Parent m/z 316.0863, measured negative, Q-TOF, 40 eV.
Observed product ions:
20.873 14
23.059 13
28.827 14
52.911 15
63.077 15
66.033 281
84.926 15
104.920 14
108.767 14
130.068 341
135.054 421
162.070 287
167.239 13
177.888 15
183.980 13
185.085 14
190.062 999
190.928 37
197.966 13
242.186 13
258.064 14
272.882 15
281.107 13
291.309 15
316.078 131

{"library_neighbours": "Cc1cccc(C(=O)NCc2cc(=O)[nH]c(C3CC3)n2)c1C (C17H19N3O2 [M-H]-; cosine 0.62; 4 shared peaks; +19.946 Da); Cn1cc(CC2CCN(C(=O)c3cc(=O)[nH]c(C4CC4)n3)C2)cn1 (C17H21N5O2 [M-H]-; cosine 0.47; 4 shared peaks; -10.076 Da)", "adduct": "[M-H]-", "candidate_formulas": "C9H16ClN9S (-0.7 ppm), C16H16ClN3O2 (+1.5 ppm), C14H15N5O2S (-3.4 ppm), C17H11N5O2 (+7.3 ppm), C14H15ClF3N3 (+9.2 ppm); 57 CHNOPSFCl formulas within 10 ppm", "formula": "C16H16ClN3O2", "rdbe": "10", "smiles": "Cc1ccc(C(=O)NCc2cc(=O)[nH]c(C3CC3)n2)cc1Cl"}
